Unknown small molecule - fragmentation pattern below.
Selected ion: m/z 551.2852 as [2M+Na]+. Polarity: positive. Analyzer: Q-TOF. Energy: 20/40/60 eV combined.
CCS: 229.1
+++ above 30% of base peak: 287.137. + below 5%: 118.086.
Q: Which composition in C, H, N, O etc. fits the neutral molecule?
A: C14H20N2O3
Q: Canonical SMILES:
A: COc1ccc(NC(=O)C2CCCOC2C)c(C)n1
